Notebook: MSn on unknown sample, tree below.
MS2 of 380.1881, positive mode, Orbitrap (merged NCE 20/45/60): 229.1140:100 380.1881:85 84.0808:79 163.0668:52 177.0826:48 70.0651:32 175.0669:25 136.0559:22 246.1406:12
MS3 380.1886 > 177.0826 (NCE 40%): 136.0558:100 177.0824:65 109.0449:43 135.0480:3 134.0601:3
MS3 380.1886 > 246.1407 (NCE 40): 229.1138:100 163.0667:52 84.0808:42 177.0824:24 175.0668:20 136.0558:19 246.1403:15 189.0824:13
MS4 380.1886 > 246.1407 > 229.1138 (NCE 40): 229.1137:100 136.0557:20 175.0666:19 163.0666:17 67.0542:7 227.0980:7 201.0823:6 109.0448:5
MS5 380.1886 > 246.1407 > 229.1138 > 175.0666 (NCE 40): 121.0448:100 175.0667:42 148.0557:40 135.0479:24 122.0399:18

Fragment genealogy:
C21H23FN5O+ -(C11H13N3O)-> C10H10FN2+
C21H23FN5O+ -(C7H6N2O)-> C14H17FN3+ -(H3N)-> C14H14FN2+ -(C4H6)-> C10H8FN2+
Ion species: [M+H]+. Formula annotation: C21H22FN5O. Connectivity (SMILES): C1CCC(c2ncc(-c3cccc(F)c3)[nH]2)N(C(=O)CCc2cncnc2)C1. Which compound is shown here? 1-{2-[4-(3-fluorophenyl)-1H-imidazol-2-yl]piperidin-1-yl}-3-(pyrimidin-5-yl)propan-1-one.
